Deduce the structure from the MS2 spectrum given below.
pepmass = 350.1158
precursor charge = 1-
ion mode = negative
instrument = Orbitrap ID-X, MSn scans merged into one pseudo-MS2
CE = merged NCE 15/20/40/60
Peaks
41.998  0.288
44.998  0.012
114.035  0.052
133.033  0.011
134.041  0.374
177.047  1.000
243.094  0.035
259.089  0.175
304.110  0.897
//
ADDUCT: [M+HCOO]-
NEUTRAL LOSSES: CH2O2 (formic acid from the adduct) to 304.110
FORMULA: C15H16FN3O3
GROUPS: amide; alcohol; benzene ring; indole; piperidine; aryl fluoride
SMILES: NC(=O)C1(O)CCN(C(=O)c2cc3c(F)cccc3[nH]2)CC1
